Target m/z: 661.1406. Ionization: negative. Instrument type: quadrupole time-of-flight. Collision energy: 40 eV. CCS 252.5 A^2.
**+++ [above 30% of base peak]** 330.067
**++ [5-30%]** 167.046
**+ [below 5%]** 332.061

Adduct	[2M-H]-
Neutral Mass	331.0739
Fragments	167.046 C7H7N2O3-
Formula	C14H13N5O3S
Name	3-methoxy-4-nitro-N-{[3-(thiophen-2-yl)-1H-1,2,4-triazol-5-yl]methyl}aniline
Smiles	O=[N+]([O-])c1ccc(NCc2nc(-c3cccs3)n[nH]2)cc1OC
